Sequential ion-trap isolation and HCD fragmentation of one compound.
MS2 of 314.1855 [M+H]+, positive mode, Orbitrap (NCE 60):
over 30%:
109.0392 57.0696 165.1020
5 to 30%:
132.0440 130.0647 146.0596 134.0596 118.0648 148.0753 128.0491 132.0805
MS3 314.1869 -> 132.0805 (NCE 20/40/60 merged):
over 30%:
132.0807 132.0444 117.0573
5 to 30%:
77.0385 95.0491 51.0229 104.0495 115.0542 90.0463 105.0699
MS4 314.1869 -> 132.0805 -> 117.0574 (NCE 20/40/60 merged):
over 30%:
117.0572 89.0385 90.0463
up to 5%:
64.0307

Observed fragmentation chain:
C18H24N3O2+ -(C9H14N2O2)-> C9H10N+ -(CH3)-> C8H7N+
Q: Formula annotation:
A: C18H23N3O2
Q: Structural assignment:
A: Cn1nc(C(C)(C)C)cc1C(=O)N1CC(CO)c2ccccc21
